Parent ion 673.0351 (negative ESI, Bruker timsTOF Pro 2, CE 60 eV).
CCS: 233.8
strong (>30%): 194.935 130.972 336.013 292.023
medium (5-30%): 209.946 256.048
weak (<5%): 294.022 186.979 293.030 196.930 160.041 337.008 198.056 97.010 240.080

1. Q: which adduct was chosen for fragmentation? [2M-H]-
2. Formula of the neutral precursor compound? C12H16ClNO4S2
3. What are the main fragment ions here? 209.946 C5H5ClNO2S2-; 194.935 C5H4ClO2S2-; 130.972 C5H4ClS-
4. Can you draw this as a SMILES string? Cc1cc(S(=O)(=O)N2CCC(C(=O)O)C(C)C2)sc1Cl
5. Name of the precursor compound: 1-[(5-chloro-4-methylthiophen-2-yl)sulfonyl]-3-methylpiperidine-4-carboxylic acid
